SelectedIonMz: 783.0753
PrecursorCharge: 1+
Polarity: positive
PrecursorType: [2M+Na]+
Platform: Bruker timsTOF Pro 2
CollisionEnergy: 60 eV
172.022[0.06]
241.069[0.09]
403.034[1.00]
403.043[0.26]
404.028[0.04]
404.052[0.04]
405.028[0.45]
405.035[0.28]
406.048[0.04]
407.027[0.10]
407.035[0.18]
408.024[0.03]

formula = C16H14Cl2N4O3
